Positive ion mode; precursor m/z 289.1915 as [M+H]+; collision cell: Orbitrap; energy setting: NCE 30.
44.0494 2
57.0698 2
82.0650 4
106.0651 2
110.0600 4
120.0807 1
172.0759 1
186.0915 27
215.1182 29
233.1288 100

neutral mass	288.1838
formula	C17H24N2O2
fragments	233.1288 C13H17N2O2+, 215.1182 C13H15N2O+, 186.0915 C12H12NO+
smiles	CC(C)(C)OC(=O)C12CNCC1CN(c1ccccc1)C2
